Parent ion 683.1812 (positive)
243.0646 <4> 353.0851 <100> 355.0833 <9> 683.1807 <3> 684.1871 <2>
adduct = [2M+Na]+
formula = C16H15FN4OS
instrument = Bruker timsTOF Pro 2
collision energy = stepped 20/40/60 eV
ccs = 268.0
